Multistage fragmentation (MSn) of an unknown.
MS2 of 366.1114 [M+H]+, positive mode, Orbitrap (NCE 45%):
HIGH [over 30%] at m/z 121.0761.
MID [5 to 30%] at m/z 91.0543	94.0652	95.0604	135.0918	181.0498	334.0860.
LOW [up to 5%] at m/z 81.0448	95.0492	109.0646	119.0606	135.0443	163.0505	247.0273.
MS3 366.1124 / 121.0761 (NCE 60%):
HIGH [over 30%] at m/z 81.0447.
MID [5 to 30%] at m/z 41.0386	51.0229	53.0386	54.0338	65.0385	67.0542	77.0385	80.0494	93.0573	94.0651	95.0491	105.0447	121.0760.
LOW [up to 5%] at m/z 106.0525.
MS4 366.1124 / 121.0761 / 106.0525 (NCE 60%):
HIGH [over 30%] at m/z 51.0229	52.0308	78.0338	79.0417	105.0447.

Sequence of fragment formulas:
C16H20N3O5S+, minus C9H11NO5S gives C7H9N2+, minus CH3 gives C6H6N2+
Q: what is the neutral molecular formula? C16H19N3O5S
Inferred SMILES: COC(=O)c1ccc(OC)c(S(=O)(=O)NC2CCn3nccc3C2)c1
